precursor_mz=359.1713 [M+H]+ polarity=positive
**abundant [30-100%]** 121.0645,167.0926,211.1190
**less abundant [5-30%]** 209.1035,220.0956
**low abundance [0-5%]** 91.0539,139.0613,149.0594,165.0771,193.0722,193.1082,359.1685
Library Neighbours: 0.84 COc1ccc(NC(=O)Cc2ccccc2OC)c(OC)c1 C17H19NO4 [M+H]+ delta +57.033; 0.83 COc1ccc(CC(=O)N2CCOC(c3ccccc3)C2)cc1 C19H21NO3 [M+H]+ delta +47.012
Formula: C18H22N4O4
Precursor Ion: C18H23N4O4+
Diagnostic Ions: 91.0539 = benzyl/tropylium
Smiles: COc1cccc(CC(=O)Nc2cnn(C)c(=O)c2N2CCOCC2)c1
Instrument: Orbitrap ID-X
Collision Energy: NCE 45%
